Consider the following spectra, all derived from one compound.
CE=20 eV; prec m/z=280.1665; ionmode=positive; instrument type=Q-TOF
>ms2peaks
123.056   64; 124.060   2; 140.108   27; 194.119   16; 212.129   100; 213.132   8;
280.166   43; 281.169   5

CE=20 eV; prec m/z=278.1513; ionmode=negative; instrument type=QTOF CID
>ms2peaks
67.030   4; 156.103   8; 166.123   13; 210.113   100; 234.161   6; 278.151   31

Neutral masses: 279.1592 from 280.1665 as [M+H]+, 279.1586 from 278.1513 as [M-H]-.
Formula: C14H21N3O3. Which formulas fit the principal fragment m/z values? from the [M+H]+ precursor, 212.129 C11H18NO3+; 194.119 C11H16NO2+; 140.108 C8H14NO+; 123.056 C6H7N2O+. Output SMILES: O=C(O)CC1CCCN(C(=O)CCn2cccn2)CC1. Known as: 2-{1-[3-(1H-pyrazol-1-yl)propanoyl]azepan-4-yl}acetic acid.
